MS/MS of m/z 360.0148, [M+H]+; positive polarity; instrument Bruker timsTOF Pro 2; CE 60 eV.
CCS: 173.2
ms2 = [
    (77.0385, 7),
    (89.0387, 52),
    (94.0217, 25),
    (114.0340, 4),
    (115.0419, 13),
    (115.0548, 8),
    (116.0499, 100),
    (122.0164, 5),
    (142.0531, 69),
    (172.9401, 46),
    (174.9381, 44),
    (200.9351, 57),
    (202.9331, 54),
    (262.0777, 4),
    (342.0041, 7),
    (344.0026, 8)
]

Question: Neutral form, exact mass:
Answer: 359.0070
Question: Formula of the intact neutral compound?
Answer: C16H11BrFN3O
Question: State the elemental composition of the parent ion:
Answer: C16H12BrFN3O+
Question: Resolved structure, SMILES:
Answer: O=C(Nc1ccn(-c2ccccc2)n1)c1c(F)cccc1Br
Question: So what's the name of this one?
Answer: 2-bromo-6-fluoro-N-(1-phenyl-1H-pyrazol-3-yl)benzamide
